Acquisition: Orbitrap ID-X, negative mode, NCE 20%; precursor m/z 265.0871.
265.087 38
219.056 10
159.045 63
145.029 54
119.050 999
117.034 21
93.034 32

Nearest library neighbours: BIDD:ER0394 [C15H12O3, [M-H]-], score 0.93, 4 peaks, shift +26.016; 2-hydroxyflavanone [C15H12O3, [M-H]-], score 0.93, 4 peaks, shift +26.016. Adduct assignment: [M-H]-. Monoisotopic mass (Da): 266.0943. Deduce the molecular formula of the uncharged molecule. C17H14O3. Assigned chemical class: Hydroxycinnamic acids and derivatives. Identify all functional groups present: ketone, phenol, benzene ring. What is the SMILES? O=C(C=Cc1ccccc1O)C=Cc1ccccc1O. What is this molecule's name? 2-HBA.
